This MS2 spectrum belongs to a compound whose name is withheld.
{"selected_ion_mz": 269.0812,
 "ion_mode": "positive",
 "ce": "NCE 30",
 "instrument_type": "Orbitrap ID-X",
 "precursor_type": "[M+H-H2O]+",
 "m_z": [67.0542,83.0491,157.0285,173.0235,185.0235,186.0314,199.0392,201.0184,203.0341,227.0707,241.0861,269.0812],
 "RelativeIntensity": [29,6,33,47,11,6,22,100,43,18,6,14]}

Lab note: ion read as [M+H-H2O]+, so M = 269.0812 + 17.0033 = 286.0845 Da.
19 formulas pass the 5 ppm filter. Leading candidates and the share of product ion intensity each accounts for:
C8H16ClFN4O4 +0.3 ppm, 88%
C7H16FN4O5P +0.9 ppm, 98%
C16H14O5 +1.3 ppm, 100%
C14H16F2O2S +2.0 ppm, 90%
C16H14O5 is favoured by the fragmentation data (+1.3 ppm; RDBE 10).
Going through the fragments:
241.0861 C15H13O3+, loss of carbon monoxide (CO)
227.0707 C14H11O3+, loss of C2H2O
203.0341 C11H7O4+, loss of C5H6
201.0184 C11H5O4+, loss of C5H8
199.0392 C12H7O3+, loss of C4H6O
185.0235 C11H5O3+, loss of C5H8O
173.0235 C10H5O3+, loss of C6H8O
157.0285 C10H5O2+, loss of C6H8O2
67.0542 C5H7+, loss of C11H6O4
Which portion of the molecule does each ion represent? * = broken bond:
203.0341 *Oc1c2occc2cc2ccc(=O)oc12
201.0184 *Oc1c2occc2cc2ccc(=O)oc12
185.0235 *c1c2occc2cc2ccc(=O)oc12
What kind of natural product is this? Shikimates and Phenylpropanoids; Coumarins; Furocoumarins
Top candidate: Heraclenin, C16H14O5, SMILES CC1(C)OC1COc1c2occc2cc2ccc(=O)oc12
Alternative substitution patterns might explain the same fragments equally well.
